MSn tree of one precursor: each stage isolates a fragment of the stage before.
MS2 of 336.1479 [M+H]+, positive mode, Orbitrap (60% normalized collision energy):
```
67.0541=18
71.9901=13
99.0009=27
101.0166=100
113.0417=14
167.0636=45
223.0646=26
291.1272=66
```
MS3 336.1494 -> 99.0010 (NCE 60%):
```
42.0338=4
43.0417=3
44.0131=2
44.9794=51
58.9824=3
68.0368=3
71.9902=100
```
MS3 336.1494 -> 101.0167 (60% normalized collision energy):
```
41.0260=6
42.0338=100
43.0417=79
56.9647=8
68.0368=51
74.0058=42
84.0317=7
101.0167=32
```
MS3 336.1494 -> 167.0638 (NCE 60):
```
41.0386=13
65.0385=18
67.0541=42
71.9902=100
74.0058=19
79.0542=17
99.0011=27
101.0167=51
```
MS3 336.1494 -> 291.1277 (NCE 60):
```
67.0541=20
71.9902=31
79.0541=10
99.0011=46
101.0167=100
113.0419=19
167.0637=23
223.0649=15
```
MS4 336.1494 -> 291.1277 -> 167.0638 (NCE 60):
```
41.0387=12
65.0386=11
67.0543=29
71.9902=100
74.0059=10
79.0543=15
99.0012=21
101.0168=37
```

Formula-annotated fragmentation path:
C15H22N5O2S+ -(CH3NO)-> C14H19N4OS+
{"formula": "C15H21N5O2S", "smiles": "NC(=O)C1(O)CCN(c2nn3cc(C4CCCC4)nc3s2)CC1"}
